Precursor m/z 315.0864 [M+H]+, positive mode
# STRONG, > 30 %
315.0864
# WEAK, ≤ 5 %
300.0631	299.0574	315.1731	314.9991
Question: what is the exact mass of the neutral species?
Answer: 314.0790
Question: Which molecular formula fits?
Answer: C17H14O6
Question: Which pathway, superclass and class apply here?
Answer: Shikimates and Phenylpropanoids > Flavonoids > Flavones
Question: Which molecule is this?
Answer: 4'-METHYLCHRYSOERIOL
Question: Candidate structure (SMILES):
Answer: COc1ccc(-c2cc(=O)c3c(O)cc(O)cc3o2)cc1OC
Question: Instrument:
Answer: Orbitrap ID-X
Question: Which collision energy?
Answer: NCE 20
